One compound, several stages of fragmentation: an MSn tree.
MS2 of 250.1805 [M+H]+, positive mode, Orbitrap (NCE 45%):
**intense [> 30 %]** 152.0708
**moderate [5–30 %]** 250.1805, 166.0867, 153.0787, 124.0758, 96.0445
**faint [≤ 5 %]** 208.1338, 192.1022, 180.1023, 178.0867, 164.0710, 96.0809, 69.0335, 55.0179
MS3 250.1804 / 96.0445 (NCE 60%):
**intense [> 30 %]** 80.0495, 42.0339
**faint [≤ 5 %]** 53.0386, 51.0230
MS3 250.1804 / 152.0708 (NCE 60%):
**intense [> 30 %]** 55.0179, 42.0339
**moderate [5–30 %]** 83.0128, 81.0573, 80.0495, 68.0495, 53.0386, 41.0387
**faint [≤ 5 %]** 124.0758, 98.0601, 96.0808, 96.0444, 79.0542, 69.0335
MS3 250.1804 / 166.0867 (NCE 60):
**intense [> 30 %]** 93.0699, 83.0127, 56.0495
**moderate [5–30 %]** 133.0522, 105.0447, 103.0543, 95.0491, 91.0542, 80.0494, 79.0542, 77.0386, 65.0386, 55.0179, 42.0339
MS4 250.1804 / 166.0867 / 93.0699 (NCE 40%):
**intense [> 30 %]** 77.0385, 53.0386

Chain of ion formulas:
C15H24NO2+, minus C10H18O gives C5H6NO+
C15H24NO2+, minus C7H14 gives C8H10NO2+
C15H24NO2+, minus C6H12 gives C9H12NO2+
Molecular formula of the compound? C15H23NO2
Compound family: Methylpyridines
Predicted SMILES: CCCCc1c(CC=C(C)C)[nH]c(O)c(C)c1=O
